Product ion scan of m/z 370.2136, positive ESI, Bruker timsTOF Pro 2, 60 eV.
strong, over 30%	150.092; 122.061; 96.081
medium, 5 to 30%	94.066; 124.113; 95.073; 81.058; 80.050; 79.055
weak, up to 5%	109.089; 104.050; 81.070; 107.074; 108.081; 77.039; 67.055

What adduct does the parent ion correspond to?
[M+H]+
Give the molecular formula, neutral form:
C21H27N3O3
What's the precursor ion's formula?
C21H28N3O3+
Fragment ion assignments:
150.092 C9H12NO+, 124.113 C8H14N+, 122.061 C7H8NO+, 96.081 C6H10N+, 95.073 C6H9N+, 94.066 C6H8N+, 81.058 C5H7N+, 80.050 C5H6N+
Which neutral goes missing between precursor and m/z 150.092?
C12H16N2O2
Q: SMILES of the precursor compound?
CCn1c(C)cc(C(=O)Nc2cccc(C(=O)N3CCOCC3)c2C)c1C
Assigned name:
1-ethyl-2,5-dimethyl-N-[2-methyl-3-(morpholine-4-carbonyl)phenyl]-1H-pyrrole-3-carboxamide
